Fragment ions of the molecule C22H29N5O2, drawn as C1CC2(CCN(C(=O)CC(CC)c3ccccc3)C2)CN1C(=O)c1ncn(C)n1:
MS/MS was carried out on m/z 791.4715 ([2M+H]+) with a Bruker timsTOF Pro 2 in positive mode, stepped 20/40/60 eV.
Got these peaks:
data <- data.frame(mz = c(119.085, 236.151, 396.240),
  intensity = c(29, 195, 1000),
  label = c("C9H11+", "C11H18N5O+", "C22H30N5O2+"))
